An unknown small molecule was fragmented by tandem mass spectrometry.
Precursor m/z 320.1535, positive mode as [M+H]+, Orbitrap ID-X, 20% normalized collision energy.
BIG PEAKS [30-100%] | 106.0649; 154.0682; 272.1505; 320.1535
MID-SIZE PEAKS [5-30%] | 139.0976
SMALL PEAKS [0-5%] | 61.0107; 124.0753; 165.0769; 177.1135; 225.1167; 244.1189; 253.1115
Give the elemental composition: C15H21N5OS
SMILES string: O=C(Nc1n[nH]c(C2CCC2)n1)C(CCSC)n1cccc1
